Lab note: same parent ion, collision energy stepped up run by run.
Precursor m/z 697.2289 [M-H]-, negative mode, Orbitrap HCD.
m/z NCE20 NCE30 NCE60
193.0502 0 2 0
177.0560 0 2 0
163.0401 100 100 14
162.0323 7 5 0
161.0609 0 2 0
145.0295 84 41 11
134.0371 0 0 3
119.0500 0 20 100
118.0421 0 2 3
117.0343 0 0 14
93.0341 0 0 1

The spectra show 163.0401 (C9H7O3-) as the strongest signal at low energy, with 119.0500 (C8H7O-) taking its place at high energy.
Formula	C39H38O12
Smiles	COc1cc(C(O)C(COC(=O)C=Cc2ccc(O)cc2)Oc2c(OC)cc(C=CCOC(=O)C=Cc3ccc(O)cc3)cc2OC)ccc1O
Name	Dadahol A
